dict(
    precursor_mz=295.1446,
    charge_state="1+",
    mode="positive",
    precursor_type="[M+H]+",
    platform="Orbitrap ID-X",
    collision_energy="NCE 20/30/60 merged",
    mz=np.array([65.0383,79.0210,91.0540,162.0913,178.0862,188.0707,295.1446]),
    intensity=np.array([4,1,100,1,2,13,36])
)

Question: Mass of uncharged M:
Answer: 294.1368
Question: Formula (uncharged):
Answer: C18H18N2O2
Question: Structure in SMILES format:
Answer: N1C(=O)C(C)(C)c2ccc(C(=O)NCc3ccccc3)cc21
